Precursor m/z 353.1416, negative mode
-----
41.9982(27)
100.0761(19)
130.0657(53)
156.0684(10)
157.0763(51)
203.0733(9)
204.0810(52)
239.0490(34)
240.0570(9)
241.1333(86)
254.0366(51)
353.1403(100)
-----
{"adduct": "[M-H]-", "formula": "C21H23ClN2O", "fragments": "241.1333 C15H17N2O-, 204.0810 C15H10N-, 130.0657 C9H8N-", "diagnostic_ions": "41.9982 = cyanate", "smiles": "CC(C)CC(=O)NCC(c1ccccc1Cl)c1c[nH]c2ccccc12", "name": "N-[2-(2-chlorophenyl)-2-(1H-indol-3-yl)ethyl]-3-methylbutanamide", "instrument": "Orbitrap ID-X, MSn scans merged into one pseudo-MS2", "collision_energy": "merged NCE 20/30/40/60"}
